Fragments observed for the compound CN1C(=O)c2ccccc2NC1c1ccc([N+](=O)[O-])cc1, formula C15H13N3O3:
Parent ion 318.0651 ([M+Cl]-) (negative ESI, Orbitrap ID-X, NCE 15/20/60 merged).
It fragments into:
45.9930 61 NO2-
102.0343 36 C7H4N-
122.0244 29 C6H4NO2-
159.0555 75 C9H7N2O-
177.0661 57 C9H9N2O2-
282.0881 100 C15H12N3O3-
318.0651 32
